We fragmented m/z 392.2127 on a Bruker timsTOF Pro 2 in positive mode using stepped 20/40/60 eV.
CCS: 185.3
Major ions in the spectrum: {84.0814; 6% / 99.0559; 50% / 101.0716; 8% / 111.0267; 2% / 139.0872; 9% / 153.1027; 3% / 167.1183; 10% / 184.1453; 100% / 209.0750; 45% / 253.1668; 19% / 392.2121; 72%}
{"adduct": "[M+H]+", "neutral_mass": "391.2042", "diagnostic_ions": "84.0814 = tetrahydropyridinium (piperidine type)", "formula": "C19H29N5O2S", "rdbe": "8", "smiles": "O=C(NCCN1CCc2sccc2C1)N1CCC(N2CCCNC2=O)CC1"}
